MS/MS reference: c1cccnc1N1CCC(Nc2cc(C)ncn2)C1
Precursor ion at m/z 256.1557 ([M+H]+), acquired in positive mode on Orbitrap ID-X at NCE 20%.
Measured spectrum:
msms:
  110.0713: 0.030
  147.0917: 0.431
  162.1028: 0.092
  256.1560: 1.000
